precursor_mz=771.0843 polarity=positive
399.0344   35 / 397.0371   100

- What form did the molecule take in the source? [2M+Na]+
- Give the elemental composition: C18H12ClFN2O4
- Which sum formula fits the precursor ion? C36H24Cl2F2N4NaO8+
- Which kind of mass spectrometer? Bruker timsTOF Pro 2
- Collision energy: 40 eV
- Collision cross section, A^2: 274.9
